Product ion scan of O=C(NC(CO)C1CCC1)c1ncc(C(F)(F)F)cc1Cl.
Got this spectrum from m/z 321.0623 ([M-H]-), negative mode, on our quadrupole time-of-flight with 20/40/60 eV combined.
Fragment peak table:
+++, above 30% of base peak: [140.0714 [C7H10NO2-]]
++, 5-30%: [84.0456 [C4H6NO-],112.0404 [C5H6NO2-],179.9830 [C6H2ClF3N-],321.0629 [C13H13ClF3N2O2-]]
+, below 5%: [82.0294 [C4H4NO-]]
